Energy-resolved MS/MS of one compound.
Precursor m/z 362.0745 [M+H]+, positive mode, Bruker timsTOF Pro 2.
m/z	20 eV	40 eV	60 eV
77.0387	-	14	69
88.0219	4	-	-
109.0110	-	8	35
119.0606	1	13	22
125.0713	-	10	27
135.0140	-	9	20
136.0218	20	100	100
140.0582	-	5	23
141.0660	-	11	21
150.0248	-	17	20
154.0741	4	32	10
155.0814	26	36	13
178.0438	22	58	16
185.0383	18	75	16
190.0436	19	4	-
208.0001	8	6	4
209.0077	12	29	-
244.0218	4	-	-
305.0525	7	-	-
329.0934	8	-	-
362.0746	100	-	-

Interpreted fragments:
178.0438 C8H8N3S+; 155.0814 C7H11N2O2+; 150.0248 C7H6N2S+; 141.0660 C6H9N2O2+; 125.0713 C6H9N2O+; 119.0606 C7H7N2+; 77.0387 C6H5+
Molecular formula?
C15H15N5O2S2
What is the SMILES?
c1(=O)n(C)c(CSc2nnc(Nc3ccccc3)s2)cc(=O)n1C
